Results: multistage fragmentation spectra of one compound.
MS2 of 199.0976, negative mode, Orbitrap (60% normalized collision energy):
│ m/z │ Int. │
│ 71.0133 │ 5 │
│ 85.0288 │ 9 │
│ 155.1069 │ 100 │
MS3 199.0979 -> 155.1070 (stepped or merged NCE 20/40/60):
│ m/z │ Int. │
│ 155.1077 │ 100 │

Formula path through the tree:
C10H15O4- -(CO2)-> C9H15O2-
Question: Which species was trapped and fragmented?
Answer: [M-H]-
Question: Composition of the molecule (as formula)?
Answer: C10H16O4
Question: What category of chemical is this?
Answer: Carboxylic acids and derivatives
Question: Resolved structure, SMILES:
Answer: CC1(C(=O)O)CCC(C(=O)O)C1(C)C
